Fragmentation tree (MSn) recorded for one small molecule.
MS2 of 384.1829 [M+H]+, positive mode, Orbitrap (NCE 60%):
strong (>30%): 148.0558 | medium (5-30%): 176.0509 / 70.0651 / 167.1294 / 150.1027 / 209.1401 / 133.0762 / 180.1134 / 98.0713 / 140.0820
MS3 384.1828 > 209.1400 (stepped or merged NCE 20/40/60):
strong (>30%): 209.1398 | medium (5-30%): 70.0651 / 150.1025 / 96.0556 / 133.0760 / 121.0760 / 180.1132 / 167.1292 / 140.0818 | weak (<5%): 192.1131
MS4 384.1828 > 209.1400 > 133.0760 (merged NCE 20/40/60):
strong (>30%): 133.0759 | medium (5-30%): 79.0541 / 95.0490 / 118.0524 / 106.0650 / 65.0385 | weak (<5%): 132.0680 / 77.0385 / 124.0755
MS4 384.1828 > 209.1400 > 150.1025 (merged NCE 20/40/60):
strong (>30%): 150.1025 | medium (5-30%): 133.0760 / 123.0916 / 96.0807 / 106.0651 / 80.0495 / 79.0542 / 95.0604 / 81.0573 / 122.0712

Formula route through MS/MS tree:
C20H23FN5O2+ -(C10H6FNO)-> C10H17N4O+ -(C2H8N2O)-> C8H9N2+
C20H23FN5O2+ -(C10H6FNO)-> C10H17N4O+ -(C2H5NO)-> C8H12N3+
Formula	C20H22FN5O2
Smiles	CC(=O)Nc1cn[nH]c1C1CCCN(C(=O)Cc2c[nH]c3cc(F)ccc23)C1
